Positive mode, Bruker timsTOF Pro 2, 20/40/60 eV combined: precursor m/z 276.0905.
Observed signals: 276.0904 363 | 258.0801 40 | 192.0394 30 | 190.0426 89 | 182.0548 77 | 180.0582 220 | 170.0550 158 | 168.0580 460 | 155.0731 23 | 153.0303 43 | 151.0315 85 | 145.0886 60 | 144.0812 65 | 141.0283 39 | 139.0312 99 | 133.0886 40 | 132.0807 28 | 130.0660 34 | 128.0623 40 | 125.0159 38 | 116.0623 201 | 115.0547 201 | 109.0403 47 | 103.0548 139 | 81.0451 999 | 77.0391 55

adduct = [M+H-CH3OH]+
formula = C15H18ClN3O2
smiles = COC(c1ccc(Cl)cc1)C(C)NC(=O)Cn1cccn1
